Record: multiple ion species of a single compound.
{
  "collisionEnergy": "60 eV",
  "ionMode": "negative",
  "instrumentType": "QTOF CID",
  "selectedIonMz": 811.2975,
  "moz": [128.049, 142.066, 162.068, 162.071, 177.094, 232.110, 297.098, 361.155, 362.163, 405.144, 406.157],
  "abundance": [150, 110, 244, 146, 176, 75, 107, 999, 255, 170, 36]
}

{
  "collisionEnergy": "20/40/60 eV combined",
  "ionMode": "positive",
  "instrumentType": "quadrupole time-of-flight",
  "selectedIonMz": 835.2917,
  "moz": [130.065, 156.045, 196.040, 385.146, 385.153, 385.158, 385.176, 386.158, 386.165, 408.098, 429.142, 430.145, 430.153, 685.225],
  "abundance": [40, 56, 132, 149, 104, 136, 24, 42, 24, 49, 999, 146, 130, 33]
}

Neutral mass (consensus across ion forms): 406.1524 from 811.2975 as [2M-H]-; 406.1512 from 835.2917 as [2M+Na]+
- Proposed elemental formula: C23H22N2O5
- What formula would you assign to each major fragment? from the [2M-H]- precursor, 361.155 C22H21N2O3-, 177.094 C11H13O2-, 142.066 C10H8N-, 128.049 C9H6N-
- Suggested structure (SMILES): COc1cc2c(cc1OC)C(CC(=O)O)N(C(=O)c1cccc3cccnc13)CC2
- Identity: 2-[6,7-dimethoxy-2-(quinoline-8-carbonyl)-1,2,3,4-tetrahydroisoquinolin-1-yl]acetic acid
